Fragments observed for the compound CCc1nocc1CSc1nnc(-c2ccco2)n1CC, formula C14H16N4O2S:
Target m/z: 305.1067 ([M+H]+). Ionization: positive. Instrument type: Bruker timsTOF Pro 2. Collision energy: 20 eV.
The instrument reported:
(305.1070,70) (C14H17N4O2S+)
(208.0545,2) (C9H10N3OS+)
(196.0542,100) (C8H10N3OS+)
(195.0462,15)
(194.0391,2) (C8H8N3OS+)
(178.0438,2) (C8H8N3S+)
(167.0517,3)
(110.0603,4) (C6H8NO+)
(82.0292,12) (C4H4NO+)
CCS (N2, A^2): 170.3
